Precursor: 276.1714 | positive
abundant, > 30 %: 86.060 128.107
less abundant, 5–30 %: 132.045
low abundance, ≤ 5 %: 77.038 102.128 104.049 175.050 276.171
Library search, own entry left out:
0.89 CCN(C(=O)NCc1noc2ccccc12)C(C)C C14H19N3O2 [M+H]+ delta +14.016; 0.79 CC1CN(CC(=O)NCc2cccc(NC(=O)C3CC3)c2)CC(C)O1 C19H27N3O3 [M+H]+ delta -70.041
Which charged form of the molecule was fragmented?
[M+H]+
Determine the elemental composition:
C15H21N3O2
Diagnostic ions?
77.038 = phenyl
Equivalents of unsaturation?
7
What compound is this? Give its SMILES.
c1cccc2onc(CNC(=O)N(CCC)CCC)c12
Instrument:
Bruker timsTOF Pro 2
Collision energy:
stepped 20/40/60 eV
CCS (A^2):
166.1
